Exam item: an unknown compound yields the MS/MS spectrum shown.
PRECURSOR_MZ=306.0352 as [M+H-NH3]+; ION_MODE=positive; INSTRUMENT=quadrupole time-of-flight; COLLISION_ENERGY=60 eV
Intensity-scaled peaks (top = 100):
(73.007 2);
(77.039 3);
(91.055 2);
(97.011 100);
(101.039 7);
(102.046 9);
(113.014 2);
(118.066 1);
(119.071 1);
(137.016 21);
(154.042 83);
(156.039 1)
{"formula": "C15H15ClN2O2S", "smiles": "Clc1cccc(C(C)(NC(=O)Cc2cccs2)C(N)=O)c1"}
